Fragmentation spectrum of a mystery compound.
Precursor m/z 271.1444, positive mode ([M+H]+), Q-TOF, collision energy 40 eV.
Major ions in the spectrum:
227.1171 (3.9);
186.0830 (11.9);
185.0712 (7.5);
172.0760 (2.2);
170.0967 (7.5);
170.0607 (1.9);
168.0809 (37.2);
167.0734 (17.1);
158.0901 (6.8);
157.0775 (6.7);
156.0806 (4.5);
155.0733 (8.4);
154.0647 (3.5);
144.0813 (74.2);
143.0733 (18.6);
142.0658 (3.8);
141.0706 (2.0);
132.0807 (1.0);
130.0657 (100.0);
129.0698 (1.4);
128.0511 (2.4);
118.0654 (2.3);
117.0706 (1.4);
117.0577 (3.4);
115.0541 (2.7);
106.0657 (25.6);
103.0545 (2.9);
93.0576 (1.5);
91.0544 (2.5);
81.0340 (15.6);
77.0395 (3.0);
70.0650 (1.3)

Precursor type [M+H]+; M(neutral) = 271.1444 - 1.0073 = 270.1371 Da.
21 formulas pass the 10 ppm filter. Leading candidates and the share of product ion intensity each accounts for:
C7H20FN6O2P +0.7 ppm, 70%
C16H18N2O2 +1.1 ppm, 95%
C9H18N8S -1.4 ppm, 38%
C9H15FN8O +6.8 ppm, 95%
Candidate C16H18N2O2 preferred (+1.1 ppm, RDBE 9); candidates such as C9H15FN8O achieve the same coverage only with more heteroatom kinds.
MS2 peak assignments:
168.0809 C12H10N+, loss of C4H9NO2
144.0813 C10H10N+, loss of C6H9NO2
143.0733 C10H9N+, loss of C6H10NO2
130.0657 C9H8N+, loss of C7H11NO2
106.0657 C7H8N+, loss of C9H11NO2
Final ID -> C=CCNC(=O)CN(Cc1ccco1)c1ccccc1 | C16H18N2O2
